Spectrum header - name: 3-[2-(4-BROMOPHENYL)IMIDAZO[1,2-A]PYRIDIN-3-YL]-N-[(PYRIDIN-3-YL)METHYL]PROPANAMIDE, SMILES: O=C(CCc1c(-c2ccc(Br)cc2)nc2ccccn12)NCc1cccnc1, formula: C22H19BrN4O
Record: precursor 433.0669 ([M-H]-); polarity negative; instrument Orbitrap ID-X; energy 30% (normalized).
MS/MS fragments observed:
78.918: 100
299.017: 46
324.996: 48
